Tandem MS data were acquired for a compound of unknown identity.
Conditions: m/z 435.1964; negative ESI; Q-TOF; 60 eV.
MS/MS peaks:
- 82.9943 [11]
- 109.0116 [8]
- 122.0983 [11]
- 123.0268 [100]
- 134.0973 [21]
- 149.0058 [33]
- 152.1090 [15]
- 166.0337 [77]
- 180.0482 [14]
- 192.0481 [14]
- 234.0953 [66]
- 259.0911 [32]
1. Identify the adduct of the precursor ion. [M+HCOO]-
2. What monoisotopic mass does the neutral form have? 390.1977
3. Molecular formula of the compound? C21H30N2O3S
4. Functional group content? amide, alcohol, piperidine, thiophene
5. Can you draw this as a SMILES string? CC(C)(O)CC(=O)NC1(C2CCN(C(=O)C3CC3c3ccsc3)CC2)CC1
